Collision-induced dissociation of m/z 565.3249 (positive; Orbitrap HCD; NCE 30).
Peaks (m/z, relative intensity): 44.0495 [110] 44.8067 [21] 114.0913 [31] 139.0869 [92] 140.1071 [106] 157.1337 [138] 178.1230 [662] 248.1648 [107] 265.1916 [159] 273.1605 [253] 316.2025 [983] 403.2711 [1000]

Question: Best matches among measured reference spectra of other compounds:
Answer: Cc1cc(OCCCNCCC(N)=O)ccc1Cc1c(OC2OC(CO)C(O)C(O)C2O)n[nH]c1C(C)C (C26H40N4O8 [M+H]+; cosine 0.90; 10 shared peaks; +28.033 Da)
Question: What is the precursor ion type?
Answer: [M+H]+
Question: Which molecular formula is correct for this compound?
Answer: C28H44N4O8
Question: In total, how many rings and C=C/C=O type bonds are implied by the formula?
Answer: 9
Question: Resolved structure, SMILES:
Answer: Cc1cc(OCCCNCC(C)(C)C(N)=O)ccc1Cc1c(OC2OC(CO)C(O)C(O)C2O)n[nH]c1C(C)C
Question: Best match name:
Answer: Mizagliflozin
